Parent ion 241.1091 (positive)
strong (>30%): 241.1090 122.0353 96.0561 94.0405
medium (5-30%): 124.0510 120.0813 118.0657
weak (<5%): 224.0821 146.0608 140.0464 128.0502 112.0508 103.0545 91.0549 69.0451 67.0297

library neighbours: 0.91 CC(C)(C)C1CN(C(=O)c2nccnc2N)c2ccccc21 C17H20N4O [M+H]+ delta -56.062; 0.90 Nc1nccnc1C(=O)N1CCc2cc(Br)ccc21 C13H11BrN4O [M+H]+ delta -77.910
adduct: [M+H]+
formula: C13H12N4O
diagnostic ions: 91.0549 = benzyl/tropylium
smiles: Nc1nccnc1C(=O)N1CCc2ccccc21
instrument: Bruker timsTOF Pro 2
collision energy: 20/40/60 eV combined
ccs: 156.7
